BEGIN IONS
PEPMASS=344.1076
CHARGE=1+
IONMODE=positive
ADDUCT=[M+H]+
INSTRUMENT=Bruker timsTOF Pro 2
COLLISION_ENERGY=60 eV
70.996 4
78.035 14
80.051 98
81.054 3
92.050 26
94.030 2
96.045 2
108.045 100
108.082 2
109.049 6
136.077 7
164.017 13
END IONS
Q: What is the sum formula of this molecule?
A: C17H17N3O3S
Q: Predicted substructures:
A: amide; pyridine; furan; thiazole
Q: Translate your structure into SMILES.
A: CCOc1ncccc1CNC(=O)Cc1csc(-c2ccoc2)n1
Q: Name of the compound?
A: N-[(2-ethoxypyridin-3-yl)methyl]-2-[2-(furan-3-yl)-1,3-thiazol-4-yl]acetamide
